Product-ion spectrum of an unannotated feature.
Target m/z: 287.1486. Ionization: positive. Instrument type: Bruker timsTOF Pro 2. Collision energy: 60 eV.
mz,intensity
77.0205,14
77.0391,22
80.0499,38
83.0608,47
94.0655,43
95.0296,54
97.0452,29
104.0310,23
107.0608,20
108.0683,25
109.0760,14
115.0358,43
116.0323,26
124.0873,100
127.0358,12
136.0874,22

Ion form [M+H]+; neutral M computed as 287.1486 - 1.0073 = 286.1413.
Of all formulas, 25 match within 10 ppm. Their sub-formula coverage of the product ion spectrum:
C8H15FN10O -0.4 ppm, 93%
C13H17F3N4 +2.8 ppm, 95%
C12H19FN4O3 -9.8 ppm, 78%
Result: C13H17F3N4 (+2.8 ppm, RDBE 6). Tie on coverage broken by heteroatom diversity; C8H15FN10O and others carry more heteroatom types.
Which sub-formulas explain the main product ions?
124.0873 C6H10N3+, loss of C7H8F3N
116.0323 C5H4F2N+, loss of C8H14FN3
115.0358 C6H5F2+, loss of C7H13FN4
94.0655 C6H8N+, loss of C7H10F3N3
80.0499 C5H6N+, loss of C8H12F3N3
Proposed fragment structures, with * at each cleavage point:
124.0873 *Nc1cc(C)nc(C)n1
94.0655 *CC12CNCC1(*)C2
80.0499 *C12CNCC1(*)C2
Match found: C13H17F3N4 / C(F)(F)(F)C12CNCC1(CNc1cc(C)nc(C)n1)C2
Stereochemistry: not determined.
